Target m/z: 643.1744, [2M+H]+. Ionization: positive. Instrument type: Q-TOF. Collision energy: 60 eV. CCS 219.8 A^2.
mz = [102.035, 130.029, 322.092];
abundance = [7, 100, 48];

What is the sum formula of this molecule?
C14H10F3N5O
Major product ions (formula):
130.029 C8H4NO+
Please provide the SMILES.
c1ccc(C(=O)N2CCn3c(nnc3C(F)(F)F)C2)cc1C#N
